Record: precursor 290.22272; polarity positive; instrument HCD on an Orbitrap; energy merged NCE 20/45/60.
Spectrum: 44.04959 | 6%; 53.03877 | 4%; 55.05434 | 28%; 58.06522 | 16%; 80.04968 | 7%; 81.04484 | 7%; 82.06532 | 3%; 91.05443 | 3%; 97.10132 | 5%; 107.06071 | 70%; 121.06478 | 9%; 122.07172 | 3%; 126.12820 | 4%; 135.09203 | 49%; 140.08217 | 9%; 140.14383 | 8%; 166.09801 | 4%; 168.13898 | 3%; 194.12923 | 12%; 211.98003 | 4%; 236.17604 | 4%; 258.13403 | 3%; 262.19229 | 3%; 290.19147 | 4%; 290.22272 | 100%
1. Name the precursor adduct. [M+H]+
2. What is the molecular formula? C17H27N3O
3. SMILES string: CN(CC1CCCCC1)C(=O)Cn1cc(C2CCC2)cn1
